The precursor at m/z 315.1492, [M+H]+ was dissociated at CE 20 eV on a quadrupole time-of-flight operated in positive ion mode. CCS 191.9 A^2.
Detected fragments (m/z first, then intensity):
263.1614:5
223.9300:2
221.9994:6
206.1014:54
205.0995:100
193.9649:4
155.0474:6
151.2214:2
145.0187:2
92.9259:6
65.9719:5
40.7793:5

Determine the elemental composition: C13H22N4O3S. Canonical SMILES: c1(C2CC2)nc(CN2CCC(CNS(C)(=O)=O)CC2)no1.
